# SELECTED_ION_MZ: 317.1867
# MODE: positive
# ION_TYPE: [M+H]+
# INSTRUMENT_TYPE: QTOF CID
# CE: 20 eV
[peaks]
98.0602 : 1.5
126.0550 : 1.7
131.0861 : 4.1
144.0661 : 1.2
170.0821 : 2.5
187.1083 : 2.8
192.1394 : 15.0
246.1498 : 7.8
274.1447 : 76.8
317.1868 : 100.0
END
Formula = C18H24N2O3
Smiles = CN1CC(C(=O)N2CCOC(CCc3ccccc3)C2)CC1=O
